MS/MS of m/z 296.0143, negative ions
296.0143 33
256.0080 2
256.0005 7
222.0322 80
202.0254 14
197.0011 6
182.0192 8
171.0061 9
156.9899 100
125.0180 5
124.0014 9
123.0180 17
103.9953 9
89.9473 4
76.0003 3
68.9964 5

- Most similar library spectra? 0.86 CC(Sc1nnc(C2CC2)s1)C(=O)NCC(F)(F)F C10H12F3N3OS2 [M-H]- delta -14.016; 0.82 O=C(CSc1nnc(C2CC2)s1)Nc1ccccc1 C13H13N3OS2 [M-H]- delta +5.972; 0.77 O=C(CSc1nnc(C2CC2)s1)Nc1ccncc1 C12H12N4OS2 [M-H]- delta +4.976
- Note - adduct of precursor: [M-H]-
- Formula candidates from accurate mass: C9H10F3N3OS2 (-0.5 ppm), C13H12ClNO3S (-3.6 ppm), C6H11F4N3O2S2 (-4.4 ppm), C8H9F2N3O5S (-5.1 ppm); 57 CHNOPSFCl formulas within 10 ppm
- Which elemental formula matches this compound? C9H10F3N3OS2
- Determine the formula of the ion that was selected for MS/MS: C9H9F3N3OS2-
- Which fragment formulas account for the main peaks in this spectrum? 156.9899 C5H5N2S2-; 124.0014 C3HF3NO-; 103.9953 C3F2NO-
- Report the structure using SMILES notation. O=C(CSc1nnc(C2CC2)s1)NCC(F)(F)F
- MS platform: Bruker timsTOF Pro 2
- Which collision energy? stepped 20/40/60 eV
- CCS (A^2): 160.9
